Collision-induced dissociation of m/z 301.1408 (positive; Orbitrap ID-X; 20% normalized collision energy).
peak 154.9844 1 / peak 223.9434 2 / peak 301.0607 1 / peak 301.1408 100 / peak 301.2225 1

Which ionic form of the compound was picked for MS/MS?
[M+H]+
What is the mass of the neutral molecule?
300.1335
Elemental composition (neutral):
C14H16N6O2
What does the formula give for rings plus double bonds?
10
